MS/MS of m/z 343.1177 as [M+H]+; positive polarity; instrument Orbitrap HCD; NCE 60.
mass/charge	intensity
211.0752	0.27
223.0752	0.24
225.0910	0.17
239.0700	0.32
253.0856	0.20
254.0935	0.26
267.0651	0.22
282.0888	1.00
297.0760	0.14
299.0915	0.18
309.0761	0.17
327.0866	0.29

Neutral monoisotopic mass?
342.1103
MolecularFormula:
C19H18O6
Assigned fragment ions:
327.0866 C18H15O6+, 309.0761 C18H13O5+, 299.0915 C17H15O5+, 297.0760 C17H13O5+, 282.0888 C17H14O4+, 267.0651 C16H11O4+, 254.0935 C16H14O3+, 253.0856 C16H13O3+
Assign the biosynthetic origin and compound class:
Shikimates and Phenylpropanoids > Flavonoids > Flavonols
Name:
Tetramethylkaempferol
Elucidated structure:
c1cc(OC)ccc1-c1oc2cc(OC)cc(OC)c2c(=O)c1OC
Family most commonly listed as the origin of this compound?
Zingiberaceae
